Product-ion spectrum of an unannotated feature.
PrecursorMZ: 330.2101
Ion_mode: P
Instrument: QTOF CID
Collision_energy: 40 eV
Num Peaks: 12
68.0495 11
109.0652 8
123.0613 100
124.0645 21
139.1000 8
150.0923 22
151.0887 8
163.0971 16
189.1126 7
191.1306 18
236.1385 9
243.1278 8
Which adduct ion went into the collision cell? [M+H]+
If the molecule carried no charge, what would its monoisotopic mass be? 329.2016
Give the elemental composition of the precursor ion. C18H25FN5+
Assigned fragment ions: 191.1306 C10H15N4+, 150.0923 C7H10N4+, 123.0613 C8H8F+
Which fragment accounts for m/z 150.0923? C7H10N4+
How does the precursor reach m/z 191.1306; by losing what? C8H10FN
Which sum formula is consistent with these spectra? C18H24FN5
Total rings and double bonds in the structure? 9
Which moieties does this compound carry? secondary amine; aniline nitrogen; benzene ring; pyrrolidine; pyrimidine; aryl fluoride
Suggested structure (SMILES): CNc1cc(N2CCCC2CNCc2ccc(F)cc2C)ncn1
